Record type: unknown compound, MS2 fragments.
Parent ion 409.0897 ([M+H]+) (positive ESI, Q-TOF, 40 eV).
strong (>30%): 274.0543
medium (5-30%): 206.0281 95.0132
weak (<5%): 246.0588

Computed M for [M+H]+: 409.0897 - 1.0073 = 408.0824
Elemental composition C18H20N2O5S2 (+2.6 ppm, RDBE 10), picked from 239 formulas within 10 ppm.
With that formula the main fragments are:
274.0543 C14H12NO3S+, loss of C4H9NO2S
206.0281 C10H8NO2S+, loss of C8H13NO3S
95.0132 C5H3O2+, loss of C13H18N2O3S2
Name: N-{3-[(1,1-dioxo-1lambda6-thiolan-3-yl)carbamoyl]-4,5,6,7-tetrahydro-1-benzothiophen-2-yl}furan-2-carboxamide; Formula: C18H20N2O5S2; SMILES: O=C(Nc1sc2c(c1C(=O)NC1CCS(=O)(=O)C1)CCCC2)c1ccco1
